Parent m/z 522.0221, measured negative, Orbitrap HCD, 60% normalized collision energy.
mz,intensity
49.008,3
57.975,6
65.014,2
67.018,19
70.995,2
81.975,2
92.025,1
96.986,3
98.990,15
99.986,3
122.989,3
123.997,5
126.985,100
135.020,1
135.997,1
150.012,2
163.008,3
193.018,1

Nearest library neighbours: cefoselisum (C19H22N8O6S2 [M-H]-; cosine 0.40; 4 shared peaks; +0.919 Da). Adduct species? [M-H]-. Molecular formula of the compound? C19H17N5O7S3. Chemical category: Organoheterocyclic compounds > Lactams > Beta lactams. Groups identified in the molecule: carboxylic acid; amide; lactam; thioether; furan; thiazole. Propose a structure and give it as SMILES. CON=C(C(=O)NC1C(=O)N2C(C(=O)O)=C(CSC(=O)c3ccco3)CSC12)c1csc(N)n1. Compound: Ceftiofur.
